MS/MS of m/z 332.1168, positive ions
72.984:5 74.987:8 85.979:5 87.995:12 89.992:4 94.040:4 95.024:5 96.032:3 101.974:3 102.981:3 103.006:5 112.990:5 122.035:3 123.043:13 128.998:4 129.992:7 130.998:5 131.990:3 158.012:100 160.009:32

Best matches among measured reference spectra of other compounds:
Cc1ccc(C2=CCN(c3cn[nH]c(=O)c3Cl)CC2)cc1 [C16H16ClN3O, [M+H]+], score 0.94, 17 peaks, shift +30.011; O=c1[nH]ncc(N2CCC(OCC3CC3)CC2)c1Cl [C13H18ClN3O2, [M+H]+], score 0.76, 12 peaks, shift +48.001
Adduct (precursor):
[M+H]+
Which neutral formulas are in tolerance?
C17H18ClN3O2 (+2.3 ppm), C13H11F2N9 (-3.1 ppm), C10H15ClFN9O (+7.0 ppm), C22H18ClN (-9.8 ppm); 60 CHNOPSFCl formulas within 10 ppm
What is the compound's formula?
C17H18ClN3O2
Write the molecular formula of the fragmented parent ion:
C17H19ClN3O2+
Q: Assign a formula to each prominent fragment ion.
158.012 C5H5ClN3O+; 129.992 C4H3ClN2O+; 112.990 C4H2ClN2+; 103.006 C3H4ClN2+; 95.024 C4H3N2O+
Enter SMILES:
Clc1c(N2CC=C(c3ccc(OCC)cc3)CC2)cn[nH]c1=O
Instrument:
Bruker timsTOF Pro 2
Energy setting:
60 eV
Collision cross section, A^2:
184.1
